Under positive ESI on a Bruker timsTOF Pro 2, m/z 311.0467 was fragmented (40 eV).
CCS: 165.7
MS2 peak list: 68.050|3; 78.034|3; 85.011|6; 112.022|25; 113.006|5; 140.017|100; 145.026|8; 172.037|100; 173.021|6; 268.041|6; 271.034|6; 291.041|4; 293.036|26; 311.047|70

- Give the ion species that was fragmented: [M+H]+
- Deduce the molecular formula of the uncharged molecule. C14H9F3N2OS
- Enter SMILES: Cc1csc2nc(-c3cccc(C(F)(F)F)c3)[nH]c(=O)c12
- Name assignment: 5-methyl-2-[3-(trifluoromethyl)phenyl]-3H,4H-thieno[2,3-d]pyrimidin-4-one
